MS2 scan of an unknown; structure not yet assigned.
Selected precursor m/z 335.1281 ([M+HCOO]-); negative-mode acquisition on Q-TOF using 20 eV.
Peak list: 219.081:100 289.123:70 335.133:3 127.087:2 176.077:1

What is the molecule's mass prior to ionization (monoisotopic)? 290.1300. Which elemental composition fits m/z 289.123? C12H21N2O4S-. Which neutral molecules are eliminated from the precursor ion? CH2O2 (formic acid from the adduct) to 289.123. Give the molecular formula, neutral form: C12H22N2O4S. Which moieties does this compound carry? amide, alcohol, sulfonamide, piperidine. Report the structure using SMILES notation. CCS(=O)(=O)N1CCCC(C(=O)NC2CC(O)C2)C1.
